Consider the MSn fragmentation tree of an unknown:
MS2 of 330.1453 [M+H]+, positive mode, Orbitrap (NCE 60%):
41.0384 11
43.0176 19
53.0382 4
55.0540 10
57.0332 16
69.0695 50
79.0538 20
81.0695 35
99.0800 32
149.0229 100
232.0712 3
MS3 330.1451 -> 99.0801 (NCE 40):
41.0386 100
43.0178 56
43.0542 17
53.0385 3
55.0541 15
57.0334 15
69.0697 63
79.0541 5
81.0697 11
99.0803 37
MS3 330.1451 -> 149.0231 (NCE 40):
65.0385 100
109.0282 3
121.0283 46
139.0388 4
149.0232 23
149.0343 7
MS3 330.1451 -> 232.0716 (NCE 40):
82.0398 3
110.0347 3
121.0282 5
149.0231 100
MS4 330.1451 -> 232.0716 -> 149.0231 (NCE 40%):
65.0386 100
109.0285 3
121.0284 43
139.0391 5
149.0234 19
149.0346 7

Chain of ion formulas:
C17H20N3O4+ -(C11H9N3O3)-> C6H11O+
C17H20N3O4+ -(C9H15N3O)-> C8H5O3+
C17H20N3O4+ -(C6H10O)-> C11H10N3O3+ -(C3H5N3)-> C8H5O3+
{"formula": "C17H19N3O4", "smiles": "O=C(Nc1cnn(CC2CCOCC2)c1)c1ccc2c(c1)OCO2"}
